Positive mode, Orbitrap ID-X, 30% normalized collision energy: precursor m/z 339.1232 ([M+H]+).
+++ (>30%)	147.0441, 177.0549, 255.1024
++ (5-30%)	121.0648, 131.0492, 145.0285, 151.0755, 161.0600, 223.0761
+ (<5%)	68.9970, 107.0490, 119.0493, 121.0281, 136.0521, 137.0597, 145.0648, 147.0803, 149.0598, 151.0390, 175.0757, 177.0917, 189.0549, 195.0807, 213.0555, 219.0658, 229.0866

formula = C20H18O5
name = Demethoxycurcumin
smiles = c1cc(C=CC(=O)CC(=O)C=Cc2ccc(O)cc2)cc(OC)c1O
reported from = Curcuma longa, Etlingera elatior, Curcuma xanthorrhiza, Curcuma mangga and others
